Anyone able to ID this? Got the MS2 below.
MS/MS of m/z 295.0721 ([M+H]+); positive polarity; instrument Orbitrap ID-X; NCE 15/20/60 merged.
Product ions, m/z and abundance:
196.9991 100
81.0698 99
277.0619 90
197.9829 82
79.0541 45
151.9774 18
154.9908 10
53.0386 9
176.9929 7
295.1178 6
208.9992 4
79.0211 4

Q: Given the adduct [M+H]+, what is the neutral mass? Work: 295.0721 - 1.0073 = 294.0648 Da.
Accurate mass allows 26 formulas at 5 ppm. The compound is C11H13F3N2O2S (-0.5 ppm, 5 rings plus double bonds).
Fragment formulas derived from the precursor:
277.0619 C11H12F3N2OS+, loss of water (H2O)
196.9991 C5H4F3N2OS+, loss of C6H10O
176.9929 C5H3F2N2OS+, loss of C6H11FO
151.9774 C4HF3NS+, loss of C7H13NO2
81.0698 C6H9+, loss of C5H5F3N2O2S
79.0541 C6H7+, loss of C5H7F3N2O2S
53.0386 C4H5+, loss of C7H9F3N2O2S
Give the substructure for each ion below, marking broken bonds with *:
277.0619 *C1(CNC(=O)c2ncsc2C(F)(F)F)CCCC1
196.9991 *NC(=O)c1ncsc1C(F)(F)F
151.9774 *c1ncsc1C(F)(F)F
81.0698 *CC1(*)CCCC1
Our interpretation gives N-[(1-hydroxycyclopentyl)methyl]-5-(trifluoromethyl)-1,3-thiazole-4-carboxamide (C11H13F3N2O2S): N(CC1(O)CCCC1)C(=O)c1ncsc1C(F)(F)F
